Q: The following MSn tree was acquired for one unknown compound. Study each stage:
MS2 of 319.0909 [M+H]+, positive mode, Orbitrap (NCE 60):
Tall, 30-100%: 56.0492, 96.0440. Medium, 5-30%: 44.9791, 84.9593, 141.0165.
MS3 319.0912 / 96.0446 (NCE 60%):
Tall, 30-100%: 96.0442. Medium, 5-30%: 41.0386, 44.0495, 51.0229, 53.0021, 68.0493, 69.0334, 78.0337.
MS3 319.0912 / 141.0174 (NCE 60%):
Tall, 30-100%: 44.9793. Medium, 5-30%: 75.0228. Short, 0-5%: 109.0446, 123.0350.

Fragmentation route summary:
C16H16FN2O2S+, minus C11H10FNOS gives C5H6NO+
C16H16FN2O2S+, minus C9H10N2O2 gives C7H6FS+
- Molecular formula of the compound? C16H15FN2O2S
- Structure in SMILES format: n1ccc(OC2CN(C(=O)CSc3ccc(F)cc3)C2)cc1
